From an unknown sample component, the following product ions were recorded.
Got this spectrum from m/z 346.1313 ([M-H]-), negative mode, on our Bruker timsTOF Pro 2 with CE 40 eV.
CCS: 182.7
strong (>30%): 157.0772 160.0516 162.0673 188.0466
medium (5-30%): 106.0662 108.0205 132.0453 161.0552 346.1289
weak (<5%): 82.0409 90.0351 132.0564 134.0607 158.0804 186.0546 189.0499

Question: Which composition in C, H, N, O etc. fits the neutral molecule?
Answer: C19H17N5O2
Question: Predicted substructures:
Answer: amide, benzene ring, pyridine, pyrazole, pyrimidine
Question: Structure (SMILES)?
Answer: Cc1[nH]c2ccnn2c(=O)c1CC(=O)Nc1ccc(C)c2ncccc12
